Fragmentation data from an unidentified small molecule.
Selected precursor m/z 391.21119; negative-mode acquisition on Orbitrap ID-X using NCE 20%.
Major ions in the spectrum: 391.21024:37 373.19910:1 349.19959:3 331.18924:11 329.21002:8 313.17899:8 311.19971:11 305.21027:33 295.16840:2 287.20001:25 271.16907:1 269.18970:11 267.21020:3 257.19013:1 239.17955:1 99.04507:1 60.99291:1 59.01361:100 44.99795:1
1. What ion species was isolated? [M-H]-
2. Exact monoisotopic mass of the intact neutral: 392.2199
3. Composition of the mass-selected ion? C22H31O6-
4. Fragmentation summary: 305.21027 C19H29O3-; 287.20001 C19H27O2-; 59.01361 C2H3O2-
5. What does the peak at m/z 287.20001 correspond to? C19H27O2-
6. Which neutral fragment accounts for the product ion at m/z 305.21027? C3H2O3
7. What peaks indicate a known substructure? 59.01361 = acetate or sugar cross-ring ion
8. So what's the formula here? C22H32O6
9. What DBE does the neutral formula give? 7
10. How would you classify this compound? Diterpenoids
11. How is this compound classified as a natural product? Terpenoids / Diterpenoids / Labdane diterpenoids
12. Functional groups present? carboxylic acid; ester; aldehyde; alcohol
13. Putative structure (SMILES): CC(=O)OCC(=CC(=O)O)CCC1C(C=O)=CC(O)C2C(C)(C)CCCC12C
14. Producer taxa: Acritopappus confertus
